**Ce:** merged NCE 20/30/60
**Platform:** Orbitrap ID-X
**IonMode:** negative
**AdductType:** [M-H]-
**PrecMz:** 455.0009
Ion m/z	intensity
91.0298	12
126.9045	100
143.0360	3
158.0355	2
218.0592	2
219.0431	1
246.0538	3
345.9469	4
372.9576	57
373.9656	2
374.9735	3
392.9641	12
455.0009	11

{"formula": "C16H14FIN4O3", "fragments": "392.9641 C14H7FIN4O-, 372.9576 C14H6IN4O-, 126.9045 I-", "class": "Organoheterocyclic compounds / Imidazopyridines", "smiles": "O=C(NOCCO)c1ccc2cncn2c1Nc1ccc(I)cc1F"}
